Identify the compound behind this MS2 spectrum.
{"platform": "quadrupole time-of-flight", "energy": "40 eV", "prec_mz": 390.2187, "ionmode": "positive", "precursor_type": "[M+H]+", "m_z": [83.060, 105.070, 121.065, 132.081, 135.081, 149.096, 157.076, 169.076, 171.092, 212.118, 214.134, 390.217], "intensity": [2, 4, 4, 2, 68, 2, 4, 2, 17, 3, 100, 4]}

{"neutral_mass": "389.2103", "fragments": "214.134 C13H16N3+; 171.092 C11H11N2+; 135.081 C9H11O+; 121.065 C8H9O+; 105.070 C8H9+", "formula": "C24H27N3O2", "rdbe": "13", "smiles": "COc1cccc(C(C)CC(=O)N2CCN(c3cncc4ccccc34)CC2)c1"}
